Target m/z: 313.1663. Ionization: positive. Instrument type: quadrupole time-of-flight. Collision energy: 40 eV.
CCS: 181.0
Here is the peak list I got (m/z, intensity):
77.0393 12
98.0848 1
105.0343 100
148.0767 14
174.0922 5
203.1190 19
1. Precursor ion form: [M+H]+
2. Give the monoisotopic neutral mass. 312.1586
3. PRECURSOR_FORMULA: C17H21N4O2+
4. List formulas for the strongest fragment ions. 203.1190 C12H15N2O+, 148.0767 C9H10NO+, 105.0343 C7H5O+
5. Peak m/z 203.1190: C12H15N2O+
6. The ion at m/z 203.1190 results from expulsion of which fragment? C5H6N2O
7. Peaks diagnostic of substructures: 105.0343 = benzoyl; 77.0393 = phenyl
8. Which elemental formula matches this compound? C17H20N4O2
9. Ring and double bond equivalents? 10
10. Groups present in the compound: amide; tertiary amine; benzene ring; piperazine
11. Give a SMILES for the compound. O=C(c1ccccc1)N1CCN(Cc2nc(C3CC3)no2)CC1
